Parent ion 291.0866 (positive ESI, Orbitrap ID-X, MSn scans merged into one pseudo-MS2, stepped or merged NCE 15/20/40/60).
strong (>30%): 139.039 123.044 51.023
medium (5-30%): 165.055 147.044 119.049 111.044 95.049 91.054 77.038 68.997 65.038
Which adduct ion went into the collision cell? [M+H]+. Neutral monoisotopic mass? 290.0790. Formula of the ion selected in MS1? C15H15O6+. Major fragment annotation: 165.055 C9H9O3+, 147.044 C9H7O2+, 139.039 C7H7O3+, 123.044 C7H7O2+, 119.049 C8H7O+, 111.044 C6H7O2+, 91.054 C7H7+, 77.038 C6H5+. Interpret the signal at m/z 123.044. C7H7O2+. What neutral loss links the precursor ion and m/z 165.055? C6H6O3. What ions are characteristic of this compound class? 91.054 = benzyl/tropylium; 77.038 = phenyl. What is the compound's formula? C15H14O6. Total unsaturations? 9. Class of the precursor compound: Flavans. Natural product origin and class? Shikimates and Phenylpropanoids / Flavonoids / Flavan-3-ols. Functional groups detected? phenol, alcohol, benzene ring. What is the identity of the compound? (+)-catechin. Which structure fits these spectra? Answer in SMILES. O1c2cc(O)cc(O)c2CC(O)C1c1ccc(O)c(O)c1.
